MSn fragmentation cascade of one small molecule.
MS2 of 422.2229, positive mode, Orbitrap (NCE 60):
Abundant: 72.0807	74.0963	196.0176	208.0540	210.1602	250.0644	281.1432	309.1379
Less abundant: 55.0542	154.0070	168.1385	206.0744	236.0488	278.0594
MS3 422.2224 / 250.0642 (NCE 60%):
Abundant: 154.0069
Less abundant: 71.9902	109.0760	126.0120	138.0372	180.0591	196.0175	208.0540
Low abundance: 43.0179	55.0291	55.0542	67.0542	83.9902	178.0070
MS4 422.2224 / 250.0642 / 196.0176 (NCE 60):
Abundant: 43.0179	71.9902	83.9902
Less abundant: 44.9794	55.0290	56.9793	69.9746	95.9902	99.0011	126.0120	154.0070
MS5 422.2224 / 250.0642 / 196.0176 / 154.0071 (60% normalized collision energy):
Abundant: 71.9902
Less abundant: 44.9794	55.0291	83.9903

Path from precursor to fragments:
C20H32N5O3S+, minus C9H20N2O gives C11H12N3O2S+, minus C4H6 gives C7H6N3O2S+, minus C2H2O gives C5H4N3OS+
{"adduct": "[M+H]+", "formula": "C20H31N5O3S", "class": "N-arylamides", "smiles": "CCCCNC(=O)C1CCN(c2nc(NC(C)=O)c(C(=O)N3CCCC3)s2)CC1", "name": "N-BUTYL-1-[4-ACETAMIDO-5-(PYRROLIDINE-1-CARBONYL)-1,3-THIAZOL-2-YL]PIPERIDINE-4-CARBOXAMIDE"}
